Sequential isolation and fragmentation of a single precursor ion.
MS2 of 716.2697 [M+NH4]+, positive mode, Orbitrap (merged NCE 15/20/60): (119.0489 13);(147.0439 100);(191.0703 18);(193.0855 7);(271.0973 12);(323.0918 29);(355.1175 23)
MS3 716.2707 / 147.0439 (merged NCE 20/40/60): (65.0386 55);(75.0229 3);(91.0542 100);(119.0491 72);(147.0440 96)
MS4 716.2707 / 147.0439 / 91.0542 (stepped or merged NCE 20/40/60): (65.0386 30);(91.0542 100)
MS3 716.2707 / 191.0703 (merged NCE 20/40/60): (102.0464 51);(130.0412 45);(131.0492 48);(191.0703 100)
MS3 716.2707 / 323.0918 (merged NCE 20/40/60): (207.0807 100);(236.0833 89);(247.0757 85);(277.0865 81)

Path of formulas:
C39H42NO12+, minus C30H35NO10 gives C9H7O2+, minus C2O2 gives C7H7+
C39H42NO12+, minus C28H31NO9 gives C11H11O3+
C39H42NO12+, minus C20H27NO7 gives C19H15O5+
Question: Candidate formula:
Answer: C39H38O12
Question: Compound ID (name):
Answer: Dadahol A
Question: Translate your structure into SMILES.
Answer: C(C=Cc1cc(OC)c(OC(COC(=O)C=Cc2ccc(O)cc2)C(O)c2ccc(O)c(OC)c2)c(OC)c1)OC(=O)C=Cc1ccc(O)cc1
